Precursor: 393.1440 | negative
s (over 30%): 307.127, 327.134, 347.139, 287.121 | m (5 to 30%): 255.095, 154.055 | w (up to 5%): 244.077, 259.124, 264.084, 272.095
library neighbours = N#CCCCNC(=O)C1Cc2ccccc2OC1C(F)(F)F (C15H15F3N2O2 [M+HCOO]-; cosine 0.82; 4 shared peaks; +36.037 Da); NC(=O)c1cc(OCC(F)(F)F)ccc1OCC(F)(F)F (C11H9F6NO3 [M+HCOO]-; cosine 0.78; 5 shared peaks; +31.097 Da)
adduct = [M+HCOO]-
formula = C16H20F4N2O2
fragments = 347.139 C16H19F4N2O2-; 307.127 C16H17F2N2O2-; 287.121 C16H16FN2O2-; 244.077 C14H11FNO2-; 154.055 C7H7FN2O-
neutral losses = CH2O2 (formic acid from the adduct) to 347.139
name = (3S,4S)-N-{[4-fluoro-3-(methoxymethyl)phenyl]methyl}-1-methyl-4-(trifluoromethyl)pyrrolidine-3-carboxamide
smiles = COCc1cc(CNC(=O)C2CN(C)CC2C(F)(F)F)ccc1F
instrument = Bruker timsTOF Pro 2
collision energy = 20 eV
ccs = 185.8
